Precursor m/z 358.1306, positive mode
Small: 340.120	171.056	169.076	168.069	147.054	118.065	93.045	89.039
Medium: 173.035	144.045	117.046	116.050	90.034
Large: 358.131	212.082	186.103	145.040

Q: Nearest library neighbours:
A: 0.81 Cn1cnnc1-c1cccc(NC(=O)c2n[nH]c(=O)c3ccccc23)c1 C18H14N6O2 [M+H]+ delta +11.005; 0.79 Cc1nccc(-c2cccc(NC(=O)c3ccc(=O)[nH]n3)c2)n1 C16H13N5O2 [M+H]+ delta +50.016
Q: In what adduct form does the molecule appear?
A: [M+H]+
Q: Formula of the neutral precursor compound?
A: C20H15N5O2
Q: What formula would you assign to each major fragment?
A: 212.082 C12H10N3O+; 186.103 C11H12N3+; 173.035 C9H5N2O2+; 145.040 C8H5N2O+; 90.034 C6H4N+
Q: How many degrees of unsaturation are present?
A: 16
Q: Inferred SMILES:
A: Cc1nccc(-c2cccc(NC(=O)c3n[nH]c(=O)c4ccccc34)c2)n1
Q: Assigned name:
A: N-[3-(2-methylpyrimidin-4-yl)phenyl]-4-oxo-3,4-dihydrophthalazine-1-carboxamide
Q: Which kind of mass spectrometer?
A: Bruker timsTOF Pro 2
Q: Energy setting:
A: stepped 20/40/60 eV
Q: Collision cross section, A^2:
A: 196.3
